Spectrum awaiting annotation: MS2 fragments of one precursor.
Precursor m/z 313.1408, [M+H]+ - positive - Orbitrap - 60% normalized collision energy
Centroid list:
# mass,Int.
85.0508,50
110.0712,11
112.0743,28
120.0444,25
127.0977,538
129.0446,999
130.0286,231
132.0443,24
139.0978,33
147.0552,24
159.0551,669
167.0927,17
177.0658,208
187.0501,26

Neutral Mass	312.1335
Precursor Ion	C15H17N6O2+
Fragments	159.0551 C9H7N2O+, 129.0446 C8H5N2+, 127.0977 C5H11N4+
Formula	C15H16N6O2
Rdbe	11
Smiles	[nH]1nc(NC(=O)Cn2cnc3ccccc3c2=O)nc1C(C)C
